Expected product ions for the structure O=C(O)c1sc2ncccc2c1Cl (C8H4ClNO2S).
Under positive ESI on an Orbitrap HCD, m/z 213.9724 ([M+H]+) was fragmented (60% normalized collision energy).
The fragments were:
90.034 | 4
91.041 | 4
106.995 | 4
108.003 | 12
126.010 | 11
134.006 | 14
135.014 | 100
169.983 | 39
